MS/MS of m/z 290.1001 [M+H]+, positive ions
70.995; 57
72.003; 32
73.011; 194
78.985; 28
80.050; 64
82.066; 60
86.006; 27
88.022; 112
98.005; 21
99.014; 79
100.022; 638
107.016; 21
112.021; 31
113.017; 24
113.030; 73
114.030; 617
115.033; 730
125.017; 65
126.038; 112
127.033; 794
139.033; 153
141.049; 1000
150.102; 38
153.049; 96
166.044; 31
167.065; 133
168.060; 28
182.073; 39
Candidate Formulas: C11H19N3O2S2 (+3.3 ppm), C10H16ClN5O3 (-4.6 ppm), C10H21ClFNO3S (+4.7 ppm); 37 CHNOPSFCl formulas within 10 ppm
Formula: C11H19N3O2S2
Smiles: Cc1csc(N2CCN(CCS(C)(=O)=O)CC2)n1
Instrument: Bruker timsTOF Pro 2
Collision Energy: 60 eV
Ccs: 155.4
